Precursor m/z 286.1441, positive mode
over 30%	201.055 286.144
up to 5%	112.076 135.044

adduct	[M+H]+
formula	C17H19NO3
class	Alkaloids and derivatives
np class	Alkaloids > Lysine alkaloids > Piperidine alkaloids
name	piperine
smiles	O=C(C=CC=Cc1ccc2c(c1)OCO2)N1CCCCC1
reported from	Piper nigrum, Piper longum, Piper retrofractum and others
instrument	Orbitrap ID-X
collision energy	20% (normalized)
